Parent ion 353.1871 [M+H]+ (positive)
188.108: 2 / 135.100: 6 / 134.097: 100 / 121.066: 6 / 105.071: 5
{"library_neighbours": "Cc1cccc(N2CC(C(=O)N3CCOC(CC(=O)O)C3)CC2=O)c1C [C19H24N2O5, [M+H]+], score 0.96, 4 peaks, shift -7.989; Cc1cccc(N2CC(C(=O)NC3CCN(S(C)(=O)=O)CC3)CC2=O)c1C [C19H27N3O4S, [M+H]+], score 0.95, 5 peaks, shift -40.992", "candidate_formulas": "C19H29O4P (-1.5 ppm), C12H26FN6O3P (+2.9 ppm), C21H24N2O3 (+3.2 ppm), C11H28N8OS2 (-8.3 ppm); 47 CHNOPSFCl formulas within 10 ppm", "formula": "C21H24N2O3", "precursor_ion": "C21H25N2O3+", "fragments": "134.097 C9H12N+, 121.066 C8H9O+, 105.071 C8H9+", "smiles": "Cc1cccc(N2CC(C(=O)NCCc3cccc(O)c3)CC2=O)c1C", "instrument": "Bruker timsTOF Pro 2", "collision_energy": "40 eV", "ccs": "182.3"}
